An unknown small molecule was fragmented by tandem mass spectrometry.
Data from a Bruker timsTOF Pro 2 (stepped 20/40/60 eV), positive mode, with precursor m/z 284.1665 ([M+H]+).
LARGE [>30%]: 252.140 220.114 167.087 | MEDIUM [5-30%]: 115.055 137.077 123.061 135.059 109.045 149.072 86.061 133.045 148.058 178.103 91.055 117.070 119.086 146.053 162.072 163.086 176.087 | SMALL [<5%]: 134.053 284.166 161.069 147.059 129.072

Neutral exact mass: 283.1584. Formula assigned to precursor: C15H23FNO3+. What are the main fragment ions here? 252.140 C14H19FNO2+; 220.114 C13H15FNO+; 167.087 C10H12FO+. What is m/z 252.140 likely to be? C14H19FNO2+. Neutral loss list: CH4O (methanol) to 252.140. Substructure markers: 109.045 = fluorobenzyl. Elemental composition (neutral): C15H22FNO3. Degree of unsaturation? 5. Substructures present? methoxy; tertiary amine; benzene ring; morpholine; aryl fluoride. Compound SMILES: COC(CN1CCOC(c2ccc(F)c(C)c2)C1)OC.
